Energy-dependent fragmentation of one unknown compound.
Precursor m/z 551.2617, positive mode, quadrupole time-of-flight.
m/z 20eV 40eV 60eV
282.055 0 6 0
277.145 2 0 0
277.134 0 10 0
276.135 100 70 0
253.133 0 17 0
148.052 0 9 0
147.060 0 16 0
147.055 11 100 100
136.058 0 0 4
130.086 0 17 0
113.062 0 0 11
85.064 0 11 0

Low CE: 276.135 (C14H18N3O3+) most intense. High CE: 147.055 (C8H7N2O+) most intense.
Precursor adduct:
[2M+H]+
Major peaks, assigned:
276.135 C14H18N3O3+, 147.055 C8H7N2O+, 130.086 C6H12NO2+, 85.064 C5H9O+
Chemical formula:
C14H17N3O3
Proposed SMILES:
O=C(NCc1ccc2[nH]c(=O)[nH]c2c1)C1CCCOC1
